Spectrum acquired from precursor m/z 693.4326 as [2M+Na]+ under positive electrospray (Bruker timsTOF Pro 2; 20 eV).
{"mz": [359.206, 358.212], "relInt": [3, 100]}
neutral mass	335.2209
formula	C18H29N3O3
